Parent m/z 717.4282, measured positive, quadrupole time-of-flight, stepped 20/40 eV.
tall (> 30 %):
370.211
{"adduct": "[2M+Na]+", "formula": "C19H29N3O3"}
